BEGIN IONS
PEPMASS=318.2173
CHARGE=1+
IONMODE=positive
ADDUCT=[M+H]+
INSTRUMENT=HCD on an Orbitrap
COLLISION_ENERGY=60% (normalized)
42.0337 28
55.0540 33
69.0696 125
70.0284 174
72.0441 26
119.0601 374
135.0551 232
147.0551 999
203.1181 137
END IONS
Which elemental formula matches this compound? C18H27N3O2. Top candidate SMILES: CC1COCCN(C(=O)Nc2ccccc2N2CCCCC2)C1.
